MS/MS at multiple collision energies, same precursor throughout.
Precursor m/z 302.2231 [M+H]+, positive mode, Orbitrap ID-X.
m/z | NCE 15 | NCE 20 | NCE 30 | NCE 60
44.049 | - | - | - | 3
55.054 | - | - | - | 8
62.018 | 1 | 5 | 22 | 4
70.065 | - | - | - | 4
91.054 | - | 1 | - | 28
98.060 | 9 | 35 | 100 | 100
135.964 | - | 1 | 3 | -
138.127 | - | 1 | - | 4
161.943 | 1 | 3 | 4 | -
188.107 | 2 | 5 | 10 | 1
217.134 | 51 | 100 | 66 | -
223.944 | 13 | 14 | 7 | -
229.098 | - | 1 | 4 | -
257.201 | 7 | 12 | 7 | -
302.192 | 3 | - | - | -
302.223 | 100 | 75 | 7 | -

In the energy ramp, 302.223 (C18H28N3O+) starts as the base peak and 98.060 (C5H8NO+) ends as it.
Give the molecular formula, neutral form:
C18H27N3O
Proposed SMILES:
c1cccc(CN2CCC(C(N)=O)(N3CCCCC3)CC2)c1
